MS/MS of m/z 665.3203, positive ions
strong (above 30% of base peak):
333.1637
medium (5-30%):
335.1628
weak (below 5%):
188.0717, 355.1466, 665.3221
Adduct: [2M+H]+
Formula: C18H24N2O2S
Groups: amide, lactam, thioether, benzene ring
Smiles: CC1(C)CCN(C(=O)c2ccc(N3CCCC3=O)cc2)CCS1
Instrument: Bruker timsTOF Pro 2
Collision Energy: 20 eV
Ccs: 258.1
